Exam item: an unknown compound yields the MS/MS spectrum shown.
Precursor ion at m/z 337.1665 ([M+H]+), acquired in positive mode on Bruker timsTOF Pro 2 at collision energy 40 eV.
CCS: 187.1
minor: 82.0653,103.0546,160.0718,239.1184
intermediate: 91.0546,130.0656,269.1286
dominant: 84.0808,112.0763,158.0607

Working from [M+H]+: M = 337.1665 - 1.0073 = 336.1592 Da.
Searched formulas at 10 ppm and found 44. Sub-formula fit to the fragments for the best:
C16H21FN4O3 -1.6 ppm, 97%
C19H20N4O2 +1.8 ppm, 99%
C17H25N2O3P -3.1 ppm, 96%
C18H25ClN2O2 -3.7 ppm, 96%
C12H17FN10O +6.4 ppm, 99%
Candidate C19H20N4O2 preferred (+1.8 ppm, RDBE 12); candidates such as C12H17FN10O achieve the same coverage only with more heteroatom kinds.
Reading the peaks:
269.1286 C16H17N2O2+, loss of C3H4N2
158.0607 C10H8NO+, loss of C9H13N3O
130.0656 C9H8N+, loss of C10H13N3O2
112.0763 C6H10NO+, loss of C13H11N3O
84.0808 C5H10N+, loss of C14H11N3O2
Bond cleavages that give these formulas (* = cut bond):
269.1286 *CC1CCCN1C(=O)c1cc(-c2ccc(C)cc2)no1
158.0607 *c1cc(-c2ccc(C)cc2)no1
112.0763 *CC1CCCN1C(*)=O
84.0808 *CC1CCCN1*
Confirmed: Cc1ccc(-c2cc(C(=O)N3CCCC3Cn3cccn3)on2)cc1 (C19H20N4O2).
